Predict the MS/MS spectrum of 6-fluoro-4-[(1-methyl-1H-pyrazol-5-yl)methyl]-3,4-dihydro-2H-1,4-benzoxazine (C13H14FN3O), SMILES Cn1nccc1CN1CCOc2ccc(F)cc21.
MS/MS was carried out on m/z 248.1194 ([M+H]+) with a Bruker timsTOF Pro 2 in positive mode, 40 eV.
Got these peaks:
Tall (over 30%): m/z 95.061 [C5H7N2+] 166.067 [C9H9FNO+]
Medium (5 to 30%): m/z 83.061 [C4H7N2+] 111.025 [C6H4FO+] 138.036 [C7H5FNO+]
Short (up to 5%): m/z 83.029 [C5H4F+] 125.040 [C7H6FO+] 153.059 [C8H8FNO+]
CCS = 156.3
